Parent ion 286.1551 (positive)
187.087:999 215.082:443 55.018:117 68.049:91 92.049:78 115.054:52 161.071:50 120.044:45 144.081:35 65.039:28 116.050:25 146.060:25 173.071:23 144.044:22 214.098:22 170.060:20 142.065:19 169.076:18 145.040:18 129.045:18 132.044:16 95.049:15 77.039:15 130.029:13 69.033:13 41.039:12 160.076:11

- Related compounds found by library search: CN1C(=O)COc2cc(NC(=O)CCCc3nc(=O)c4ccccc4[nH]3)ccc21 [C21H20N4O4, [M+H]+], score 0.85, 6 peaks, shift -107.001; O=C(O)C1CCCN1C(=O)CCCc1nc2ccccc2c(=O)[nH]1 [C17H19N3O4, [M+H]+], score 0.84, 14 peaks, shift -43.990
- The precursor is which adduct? [M+H]+
- Elemental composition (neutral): C16H19N3O2
- Identify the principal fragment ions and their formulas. 215.082 C12H11N2O2+; 187.087 C11H11N2O+; 161.071 C9H9N2O+; 92.049 C6H6N+; 68.049 C4H6N+; 55.018 C3H3O+
- What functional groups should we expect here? amide, benzene ring, pyrimidine
- Connectivity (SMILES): CC1CC1NC(=O)CCCc1nc2ccccc2c(=O)[nH]1
- Instrument: Orbitrap ID-X, MSn scans merged into one pseudo-MS2
- Which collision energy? NCE 20/30/40/60 merged
